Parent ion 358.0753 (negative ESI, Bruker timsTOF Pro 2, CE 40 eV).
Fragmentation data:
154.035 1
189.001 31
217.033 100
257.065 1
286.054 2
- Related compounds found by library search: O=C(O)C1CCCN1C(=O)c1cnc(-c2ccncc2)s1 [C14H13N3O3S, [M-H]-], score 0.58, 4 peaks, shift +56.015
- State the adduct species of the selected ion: [M-H]-
- Formula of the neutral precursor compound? C18H17NO5S
- Deduced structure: O=C(O)C1CCCN1C(=O)c1ccc(-c2ccc3c(c2)OCCO3)s1
- Identity: 1-[5-(2,3-dihydro-1,4-benzodioxin-6-yl)thiophene-2-carbonyl]pyrrolidine-2-carboxylic acid
